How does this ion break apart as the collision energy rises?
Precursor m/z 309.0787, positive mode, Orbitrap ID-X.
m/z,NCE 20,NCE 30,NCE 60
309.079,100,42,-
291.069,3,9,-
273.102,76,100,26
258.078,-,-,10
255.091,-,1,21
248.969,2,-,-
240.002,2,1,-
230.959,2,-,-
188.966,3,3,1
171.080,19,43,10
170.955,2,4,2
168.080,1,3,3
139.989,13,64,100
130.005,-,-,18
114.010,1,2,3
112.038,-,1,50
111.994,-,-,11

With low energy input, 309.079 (C18H14ClN2O+) is the prominent product ion; with high energy input, 139.989 (C6H3ClNO+) is.
1. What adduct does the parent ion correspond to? [M+H]+
2. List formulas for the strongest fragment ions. 273.102 C18H13N2O+; 255.091 C18H11N2+; 139.989 C6H3ClNO+; 111.994 C5H3ClN+
3. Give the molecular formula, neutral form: C18H13ClN2O
4. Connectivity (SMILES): O=C(Nc1ccc2c3c(cccc13)CC2)c1cccnc1Cl
5. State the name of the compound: 2-chloro-N-(1,2-dihydroacenaphthylen-5-yl)pyridine-3-carboxamide
